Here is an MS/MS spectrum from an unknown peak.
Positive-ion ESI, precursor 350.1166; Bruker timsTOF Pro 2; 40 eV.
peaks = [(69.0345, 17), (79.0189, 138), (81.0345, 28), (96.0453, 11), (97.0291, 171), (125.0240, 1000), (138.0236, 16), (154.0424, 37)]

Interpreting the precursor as [M+H]+ gives M = 350.1166 - 1.0073, i.e. 349.1093 Da.
Of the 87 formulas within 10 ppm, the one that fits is C18H20ClNO4 (+3.5 ppm, RDBE 9).
Interpreting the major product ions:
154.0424 C8H9ClN+, loss of C10H12O4
125.0240 C6H5O3+, loss of C12H16ClNO
97.0291 C5H5O2+, loss of C13H16ClNO2
79.0189 C5H3O+, loss of C13H18ClNO3
Observed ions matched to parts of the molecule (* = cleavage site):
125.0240 *Cc1ccc(C(=O)O)o1
97.0291 *C(=O)c1ccc(*)o1
79.0189 *Cc1ccc(*)o1
Which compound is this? 5-{[2-(3-chlorophenyl)-5,5-dimethylmorpholin-4-yl]methyl}furan-2-carboxylic acid, C18H20ClNO4, SMILES CC1(C)COC(c2cccc(Cl)c2)CN1Cc1ccc(C(=O)O)o1.
